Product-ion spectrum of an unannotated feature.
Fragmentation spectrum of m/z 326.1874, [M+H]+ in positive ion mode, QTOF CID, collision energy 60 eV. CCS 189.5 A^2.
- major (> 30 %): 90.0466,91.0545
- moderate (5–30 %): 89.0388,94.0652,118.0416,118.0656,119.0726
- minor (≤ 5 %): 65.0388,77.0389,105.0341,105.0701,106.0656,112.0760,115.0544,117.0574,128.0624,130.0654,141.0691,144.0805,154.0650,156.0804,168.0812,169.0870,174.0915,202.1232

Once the [M+H]+ adduct is accounted for, M = 326.1874 - 1.0073 = 325.1801 Da.
There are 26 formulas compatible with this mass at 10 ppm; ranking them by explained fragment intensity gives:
C19H23N3O2 +3.4 ppm, 98%
C16H27N3O2S -7.0 ppm, 98%
C16H24FN3O3 -0.1 ppm, 97%
C12H20FN9O +8.1 ppm, 97%
Fragment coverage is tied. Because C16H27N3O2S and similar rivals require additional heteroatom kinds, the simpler C19H23N3O2 is chosen (+3.4 ppm; RDBE 10).
What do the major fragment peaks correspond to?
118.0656 C8H8N+, loss of C11H16N2O2
94.0652 C6H8N+, loss of C13H16N2O2
91.0545 C7H7+, loss of C12H17N3O2; benzyl/tropylium
90.0466 C7H6+, loss of C12H18N3O2
89.0388 C7H5+, loss of C12H19N3O2
Here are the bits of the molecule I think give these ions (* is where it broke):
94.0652 *C1CN(*)CC12CC2
91.0545 *Cc1ccc(*)cc1
90.0466 *Cc1ccc(*)cc1
89.0388 *Cc1ccc(*)cc1
Our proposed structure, Cc1cc(C)n(Cc2ccc(C(=O)N3CC(O)C4(CC4)C3)cc2)n1, matches the formula C19H23N3O2.
